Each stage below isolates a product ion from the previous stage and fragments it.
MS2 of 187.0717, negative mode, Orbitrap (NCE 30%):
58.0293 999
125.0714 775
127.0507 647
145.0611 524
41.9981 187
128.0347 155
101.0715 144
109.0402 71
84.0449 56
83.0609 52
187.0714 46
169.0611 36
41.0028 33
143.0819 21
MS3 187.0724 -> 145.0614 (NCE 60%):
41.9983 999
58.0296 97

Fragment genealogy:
C7H11N2O4- -(C2H2O)-> C5H9N2O3-
Question: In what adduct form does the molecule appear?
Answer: [M-H]-
Question: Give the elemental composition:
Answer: C7H12N2O4
Question: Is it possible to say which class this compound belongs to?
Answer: Organic acids and derivatives > Carboxylic acids and derivatives > Amino acids, peptides, and analogues
Question: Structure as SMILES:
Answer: CC(=O)NC(CCC(N)=O)C(=O)O
Question: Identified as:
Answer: N-Acetyl-L-glutamine
